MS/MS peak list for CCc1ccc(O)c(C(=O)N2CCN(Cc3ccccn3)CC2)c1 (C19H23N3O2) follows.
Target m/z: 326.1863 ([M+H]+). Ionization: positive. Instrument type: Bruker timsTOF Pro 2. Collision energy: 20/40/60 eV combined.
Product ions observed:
peak_mz | Intensity
77.039 | 0.07
91.055 | 0.04
92.050 | 0.05
99.092 | 0.11
103.055 | 0.04
135.092 | 0.12
149.060 | 0.30
178.134 | 1.00
326.187 | 0.20
CCS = 184.1
